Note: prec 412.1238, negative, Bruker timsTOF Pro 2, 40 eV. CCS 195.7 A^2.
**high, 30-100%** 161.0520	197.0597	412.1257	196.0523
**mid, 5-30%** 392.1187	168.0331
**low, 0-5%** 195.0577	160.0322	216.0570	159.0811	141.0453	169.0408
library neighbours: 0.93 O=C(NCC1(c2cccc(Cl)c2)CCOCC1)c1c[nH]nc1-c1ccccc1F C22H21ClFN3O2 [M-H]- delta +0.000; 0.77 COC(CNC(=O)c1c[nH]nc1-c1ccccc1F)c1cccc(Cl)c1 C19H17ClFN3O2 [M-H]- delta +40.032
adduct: [M-H]-
candidate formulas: C22H21ClFN3O2 (+1.1 ppm), C12H19ClF3N9O2 (+2.0 ppm), C23H24FNOS2 (+6.6 ppm); 171 CHNOPSFCl formulas within 10 ppm
formula: C22H21ClFN3O2
smiles: O=C(NCC1(c2ccc(Cl)cc2)CCOCC1)c1c[nH]nc1-c1ccccc1F
name: N-{[4-(4-chlorophenyl)oxan-4-yl]methyl}-3-(2-fluorophenyl)-1H-pyrazole-4-carboxamide
